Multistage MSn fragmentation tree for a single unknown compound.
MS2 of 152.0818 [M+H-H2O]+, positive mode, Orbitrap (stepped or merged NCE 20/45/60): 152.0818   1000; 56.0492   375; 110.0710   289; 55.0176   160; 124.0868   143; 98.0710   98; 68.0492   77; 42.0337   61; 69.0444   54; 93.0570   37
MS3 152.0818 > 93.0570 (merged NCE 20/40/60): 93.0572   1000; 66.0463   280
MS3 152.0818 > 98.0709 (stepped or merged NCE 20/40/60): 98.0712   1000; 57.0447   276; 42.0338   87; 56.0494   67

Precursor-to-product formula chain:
C7H10N3O+ -(C3H2O)-> C4H8N3+
1. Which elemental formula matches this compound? C7H11N3O2
2. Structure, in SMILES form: Cc1nnc(CCC(=O)O)n1C
